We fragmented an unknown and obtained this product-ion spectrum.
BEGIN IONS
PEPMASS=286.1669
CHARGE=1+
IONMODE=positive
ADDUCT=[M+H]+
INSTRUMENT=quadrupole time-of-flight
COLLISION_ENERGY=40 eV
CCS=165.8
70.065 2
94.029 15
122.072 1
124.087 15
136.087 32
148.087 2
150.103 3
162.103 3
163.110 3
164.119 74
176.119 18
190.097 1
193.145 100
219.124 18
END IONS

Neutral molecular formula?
C15H19N5O
SMILES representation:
O=C(c1ccc[nH]1)N1CCCC(c2nnc3n2CCC3)C1
